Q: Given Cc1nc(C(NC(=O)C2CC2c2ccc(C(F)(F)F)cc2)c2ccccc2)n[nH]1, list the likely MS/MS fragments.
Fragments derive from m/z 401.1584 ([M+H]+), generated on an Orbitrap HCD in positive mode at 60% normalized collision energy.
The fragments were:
172.0872=100.0 (C10H10N3+)
131.0605=85.5
145.0650=9.5 (C10H9O+)
193.0464=9.2 (C11H7F2O+)
106.0653=7.0 (C7H8N+)
95.0493=6.3
84.0557=5.8 (C3H6N3+)
103.0544=5.8 (C8H7+)
144.0572=5.5
165.0514=5.5 (C10H7F2+)
104.0496=5.1 (C7H6N+)
155.0606=4.9 (C10H7N2+)
213.0526=3.1 (C11H8F3O+)
223.0483=2.9
185.0577=2.3 (C10H8F3+)
